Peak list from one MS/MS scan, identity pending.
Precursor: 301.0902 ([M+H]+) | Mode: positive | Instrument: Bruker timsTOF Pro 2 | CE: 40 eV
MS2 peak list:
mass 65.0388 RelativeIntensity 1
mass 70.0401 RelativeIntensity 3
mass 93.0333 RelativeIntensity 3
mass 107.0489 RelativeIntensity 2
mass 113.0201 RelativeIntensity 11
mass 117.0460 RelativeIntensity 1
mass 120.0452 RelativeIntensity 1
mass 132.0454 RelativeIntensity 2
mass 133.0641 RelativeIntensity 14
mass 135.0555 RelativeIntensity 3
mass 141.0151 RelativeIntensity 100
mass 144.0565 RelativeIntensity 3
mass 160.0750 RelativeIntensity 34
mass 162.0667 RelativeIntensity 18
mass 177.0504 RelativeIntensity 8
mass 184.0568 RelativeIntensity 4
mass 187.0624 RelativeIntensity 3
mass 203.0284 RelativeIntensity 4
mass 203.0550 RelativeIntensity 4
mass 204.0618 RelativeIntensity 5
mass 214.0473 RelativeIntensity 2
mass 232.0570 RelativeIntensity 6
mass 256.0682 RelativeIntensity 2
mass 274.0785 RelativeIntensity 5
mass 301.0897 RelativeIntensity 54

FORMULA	C15H10F2N4O
SMILES	Fc1cc(F)cc(C(=O)Nc2cccc(-n3cnnc3)c2)c1
NAME	3,5-difluoro-N-[3-(4H-1,2,4-triazol-4-yl)phenyl]benzamide
